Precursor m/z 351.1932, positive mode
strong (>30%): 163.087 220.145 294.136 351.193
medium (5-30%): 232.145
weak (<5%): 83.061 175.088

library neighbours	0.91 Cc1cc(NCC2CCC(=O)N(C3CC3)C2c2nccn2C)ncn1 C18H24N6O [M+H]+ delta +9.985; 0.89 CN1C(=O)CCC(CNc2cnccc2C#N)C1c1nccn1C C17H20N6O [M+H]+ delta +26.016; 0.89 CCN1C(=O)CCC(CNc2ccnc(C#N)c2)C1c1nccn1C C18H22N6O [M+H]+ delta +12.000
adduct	[M+H]+
formula	C19H22N6O
fragments	294.136 C16H16N5O+; 232.145 C13H18N3O+; 220.145 C12H18N3O+; 175.088 C10H11N2O+; 163.087 C9H11N2O+
smiles	Cn1ccnc1C1C(CNc2cccnc2C#N)CCC(=O)N1C1CC1
instrument	Bruker timsTOF Pro 2
collision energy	20 eV
ccs	180.5
